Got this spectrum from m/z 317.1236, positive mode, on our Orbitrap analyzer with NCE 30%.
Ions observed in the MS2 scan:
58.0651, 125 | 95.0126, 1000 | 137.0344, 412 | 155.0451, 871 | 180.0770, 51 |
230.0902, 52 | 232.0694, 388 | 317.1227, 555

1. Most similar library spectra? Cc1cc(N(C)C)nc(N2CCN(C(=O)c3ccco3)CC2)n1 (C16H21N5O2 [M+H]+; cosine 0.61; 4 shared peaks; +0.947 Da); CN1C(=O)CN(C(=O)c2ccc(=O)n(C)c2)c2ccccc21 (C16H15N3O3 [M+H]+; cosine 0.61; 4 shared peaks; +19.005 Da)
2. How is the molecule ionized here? [M+H]+
3. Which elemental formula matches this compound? C15H16N4O4
4. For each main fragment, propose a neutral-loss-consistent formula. 232.0694 C11H10N3O3+, 137.0344 C6H5N2O2+, 95.0126 C5H3O2+
5. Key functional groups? amide; piperazine; furan
6. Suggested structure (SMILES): Cn1nc(C(=O)N2CCN(C(=O)c3ccco3)CC2)ccc1=O
